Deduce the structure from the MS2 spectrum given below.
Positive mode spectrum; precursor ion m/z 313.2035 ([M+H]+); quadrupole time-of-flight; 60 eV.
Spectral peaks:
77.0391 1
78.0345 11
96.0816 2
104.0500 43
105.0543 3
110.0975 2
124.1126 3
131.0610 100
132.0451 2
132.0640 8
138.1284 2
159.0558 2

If [M+H]+ is correct, the neutral compound is 313.2035 - 1.0073 = 312.1962 Da.
10 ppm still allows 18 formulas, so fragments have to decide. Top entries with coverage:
C15H25FN4O2 +0.2 ppm, 35%
C18H24N4O +3.9 ppm, 93%
C11H21FN10 +8.8 ppm, 91%
Both C18H24N4O and C11H21FN10 account for the product ions equally. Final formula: C18H24N4O (+3.9 ppm, RDBE 9).
Peak-by-peak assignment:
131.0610 C8H7N2+, loss of C10H18N2O
124.1126 C8H14N+, loss of C10H11N3O
104.0500 C7H6N+, loss of C11H19N3O
78.0345 C5H4N+, loss of C13H21N3O
Spectrum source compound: O=C(Cc1cnn2ccccc12)N1CCCC(C2CCCN2)C1, C18H24N4O.
Without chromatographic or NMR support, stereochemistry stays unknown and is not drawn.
